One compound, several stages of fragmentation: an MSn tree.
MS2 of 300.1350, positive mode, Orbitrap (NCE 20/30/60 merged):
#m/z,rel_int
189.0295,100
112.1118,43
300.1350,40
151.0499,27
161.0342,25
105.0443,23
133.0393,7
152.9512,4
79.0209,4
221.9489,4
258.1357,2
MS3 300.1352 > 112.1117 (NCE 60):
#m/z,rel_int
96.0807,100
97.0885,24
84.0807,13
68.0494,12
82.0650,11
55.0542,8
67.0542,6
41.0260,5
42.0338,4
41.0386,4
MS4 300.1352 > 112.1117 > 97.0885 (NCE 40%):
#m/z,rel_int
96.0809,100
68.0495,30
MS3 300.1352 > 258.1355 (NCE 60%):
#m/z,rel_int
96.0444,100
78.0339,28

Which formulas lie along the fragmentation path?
C16H18N3O3+ -(C9H4N2O3)-> C7H14N+ -(CH3)-> C6H11N+
C16H18N3O3+ -(CNO)-> C15H18N2O2+
Precursor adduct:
[M+H-H2O]+
Q: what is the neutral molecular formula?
C16H19N3O4
Report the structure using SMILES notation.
CC(C)(O)C1CCCN1C(=O)c1ccc2[nH]c(=O)c(=O)[nH]c2c1
